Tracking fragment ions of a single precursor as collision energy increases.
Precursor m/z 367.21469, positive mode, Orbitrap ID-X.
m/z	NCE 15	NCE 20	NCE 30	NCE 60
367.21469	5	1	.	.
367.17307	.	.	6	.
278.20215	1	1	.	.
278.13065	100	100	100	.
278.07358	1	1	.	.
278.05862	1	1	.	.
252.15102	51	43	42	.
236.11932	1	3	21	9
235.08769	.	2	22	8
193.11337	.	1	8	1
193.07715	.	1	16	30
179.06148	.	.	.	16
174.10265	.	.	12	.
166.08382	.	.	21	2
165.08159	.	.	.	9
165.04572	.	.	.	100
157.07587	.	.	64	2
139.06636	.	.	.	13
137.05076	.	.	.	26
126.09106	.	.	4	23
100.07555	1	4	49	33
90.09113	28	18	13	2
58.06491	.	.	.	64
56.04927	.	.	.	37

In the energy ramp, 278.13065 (C14H17FN3O2+) starts as the base peak and 165.04572 (C8H6FN2O+) ends as it.
Which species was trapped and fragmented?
[M+H]+
Identify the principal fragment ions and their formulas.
278.13065 C14H17FN3O2+; 252.15102 C13H19FN3O+; 236.11932 C12H15FN3O+; 235.08769 C12H12FN2O2+; 193.07715 C10H10FN2O+; 179.06148 C9H8FN2O+; 174.10265 C10H12N3+; 165.04572 C8H6FN2O+
MolecularFormula:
C18H27FN4O3
Structure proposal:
CC(=O)N1CCCN(c2ccc(F)cc2NC(=O)NC(C)(C)CO)CC1
